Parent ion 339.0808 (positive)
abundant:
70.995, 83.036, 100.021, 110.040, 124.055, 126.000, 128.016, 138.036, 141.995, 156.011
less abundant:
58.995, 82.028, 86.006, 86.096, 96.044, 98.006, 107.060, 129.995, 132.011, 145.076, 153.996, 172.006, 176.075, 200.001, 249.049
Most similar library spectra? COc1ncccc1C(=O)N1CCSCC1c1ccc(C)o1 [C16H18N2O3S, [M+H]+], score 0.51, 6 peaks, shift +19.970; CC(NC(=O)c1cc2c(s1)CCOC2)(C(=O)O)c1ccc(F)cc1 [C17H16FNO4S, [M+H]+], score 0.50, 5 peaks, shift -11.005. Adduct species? [M+H]+. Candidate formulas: C12H20Cl2N4OS (+0.1 ppm), C15H15FN2O4S (-0.4 ppm), C9H19N6O2PS2 (-3.9 ppm); 54 CHNOPSFCl formulas within 5 ppm. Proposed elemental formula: C15H15FN2O4S. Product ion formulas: 156.011 C6H6NO2S+; 126.000 C5H4NOS+; 70.995 C3H3S+. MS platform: Orbitrap ID-X. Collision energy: NCE 60.
